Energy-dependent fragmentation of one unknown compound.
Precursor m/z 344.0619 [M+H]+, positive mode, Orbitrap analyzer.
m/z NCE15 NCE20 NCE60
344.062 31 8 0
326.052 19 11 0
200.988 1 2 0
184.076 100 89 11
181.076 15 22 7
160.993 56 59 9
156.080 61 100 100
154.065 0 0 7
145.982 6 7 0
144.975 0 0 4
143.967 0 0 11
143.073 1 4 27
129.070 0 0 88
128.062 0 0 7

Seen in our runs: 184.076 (C12H10NO+) tops the low-energy scan, 156.080 (C11H10N+) tops the high-energy scan.
Assign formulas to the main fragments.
326.052 C17H13ClN3S+, 184.076 C12H10NO+, 181.076 C12H9N2+, 160.993 C5H6ClN2S+, 156.080 C11H10N+, 143.967 C5H3ClNS+, 143.073 C10H9N+, 129.070 C10H9+
What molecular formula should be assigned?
C17H14ClN3OS
Predicted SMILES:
O=C(CNc1cccc2ccccc12)NN=Cc1ccc(Cl)s1
